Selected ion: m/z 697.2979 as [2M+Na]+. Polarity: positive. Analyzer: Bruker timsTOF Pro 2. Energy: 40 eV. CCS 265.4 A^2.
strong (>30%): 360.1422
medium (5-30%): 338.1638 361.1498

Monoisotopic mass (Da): 337.1539. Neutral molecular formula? C18H19N5O2. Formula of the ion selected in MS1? C36H38N10NaO4+.
